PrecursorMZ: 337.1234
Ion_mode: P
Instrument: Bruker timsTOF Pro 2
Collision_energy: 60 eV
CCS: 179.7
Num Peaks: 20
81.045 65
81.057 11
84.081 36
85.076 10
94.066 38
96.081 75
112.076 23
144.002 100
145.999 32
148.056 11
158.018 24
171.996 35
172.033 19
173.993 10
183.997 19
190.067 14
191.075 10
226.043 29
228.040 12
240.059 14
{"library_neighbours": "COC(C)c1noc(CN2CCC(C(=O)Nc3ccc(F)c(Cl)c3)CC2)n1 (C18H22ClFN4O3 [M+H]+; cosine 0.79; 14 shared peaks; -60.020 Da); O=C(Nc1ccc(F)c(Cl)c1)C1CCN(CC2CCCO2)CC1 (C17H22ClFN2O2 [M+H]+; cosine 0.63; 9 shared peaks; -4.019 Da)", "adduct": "[M+H]+", "candidate_formulas": "C19H19F3S (+0.5 ppm), C10H22F2N2O6S (-1.6 ppm), C16H18ClFN4O (+2.4 ppm), C8H22ClFN6O3S (+4.3 ppm), C13H21F5O2S (-6.3 ppm); 75 CHNOPSFCl formulas within 10 ppm", "formula": "C16H18ClFN4O", "fragments": "144.002 C6H4ClFN+; 96.081 C6H10N+; 81.045 C4H5N2+", "diagnostic_ions": "84.081 = tetrahydropyridinium (piperidine type)", "smiles": "O=C(Nc1ccc(F)c(Cl)c1)C1CCN(Cc2ncc[nH]2)CC1", "name": "N-(3-chloro-4-fluorophenyl)-1-[(1H-imidazol-2-yl)methyl]piperidine-4-carboxamide"}
